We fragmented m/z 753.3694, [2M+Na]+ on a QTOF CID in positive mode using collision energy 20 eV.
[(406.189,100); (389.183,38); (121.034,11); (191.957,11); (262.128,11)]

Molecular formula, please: C19H25F2N3O2
